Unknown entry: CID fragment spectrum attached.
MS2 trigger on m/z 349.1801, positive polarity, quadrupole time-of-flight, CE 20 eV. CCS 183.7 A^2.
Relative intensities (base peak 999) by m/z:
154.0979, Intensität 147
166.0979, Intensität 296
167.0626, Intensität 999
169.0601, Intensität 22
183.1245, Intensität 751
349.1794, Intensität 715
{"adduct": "[M+H]+", "formula": "C18H25ClN4O", "smiles": "Cc1nnc(C2OCCC2CNC(C)c2cc(C)c(C)cc2Cl)[nH]1"}
